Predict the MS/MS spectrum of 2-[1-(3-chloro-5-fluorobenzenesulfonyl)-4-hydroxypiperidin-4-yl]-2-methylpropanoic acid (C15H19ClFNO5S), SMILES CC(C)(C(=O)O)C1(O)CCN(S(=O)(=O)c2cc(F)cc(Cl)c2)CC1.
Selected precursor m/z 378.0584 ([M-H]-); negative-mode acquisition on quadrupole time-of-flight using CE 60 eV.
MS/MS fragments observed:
207.965, 75 "C6H4ClFNO2S-" / 192.956, 3 / 192.952, 8 / 144.006, 13 / 144.002, 65 / 128.991, 59 "C6H3ClF-" / 108.024, 4 / 87.046, 100 "C4H7O2-"
69.035, 26 "C4H5O-" / 64.971, 6 "HO2S-"
Ion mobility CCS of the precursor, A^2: 184.2
